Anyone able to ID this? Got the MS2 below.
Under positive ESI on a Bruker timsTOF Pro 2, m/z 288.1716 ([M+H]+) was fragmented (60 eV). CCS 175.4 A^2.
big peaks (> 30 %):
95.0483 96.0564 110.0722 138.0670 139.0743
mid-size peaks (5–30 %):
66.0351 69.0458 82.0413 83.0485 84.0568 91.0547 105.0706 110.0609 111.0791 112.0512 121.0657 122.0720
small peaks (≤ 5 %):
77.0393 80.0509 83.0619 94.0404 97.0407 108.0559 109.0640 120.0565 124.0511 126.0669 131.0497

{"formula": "C16H21N3O2", "smiles": "Cc1ccc(C(C)C)c(OCc2nnc3n2CCOC3)c1"}
